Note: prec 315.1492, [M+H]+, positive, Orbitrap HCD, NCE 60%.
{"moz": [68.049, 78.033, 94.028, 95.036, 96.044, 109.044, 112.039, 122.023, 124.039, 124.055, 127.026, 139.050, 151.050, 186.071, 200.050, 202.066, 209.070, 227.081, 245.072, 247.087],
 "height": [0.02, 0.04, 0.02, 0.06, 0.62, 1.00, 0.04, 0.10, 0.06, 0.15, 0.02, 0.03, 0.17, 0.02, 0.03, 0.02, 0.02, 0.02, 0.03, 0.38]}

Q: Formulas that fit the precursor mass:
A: C13H20ClFN6 (-0.9 ppm), C11H16F2N8O (+1.3 ppm), C18H19FN2O2 (-3.6 ppm), C16H18F4N2 (+4.2 ppm); 21 CHNOPSFCl formulas within 5 ppm
Q: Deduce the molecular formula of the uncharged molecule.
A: C18H19FN2O2
Q: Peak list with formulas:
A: 247.087 C13H12FN2O2+, 151.050 C7H7N2O2+, 124.055 C7H7FN+, 124.039 C6H6NO2+, 122.023 C6H4NO2+, 109.044 C7H6F+, 96.044 C5H6NO+, 95.036 C5H5NO+
Q: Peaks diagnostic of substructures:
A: 109.044 = fluorobenzyl
Q: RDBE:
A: 10
Q: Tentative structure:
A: O=C(NCc1ccc(F)cc1)c1ccnc(OC2CCCC2)c1
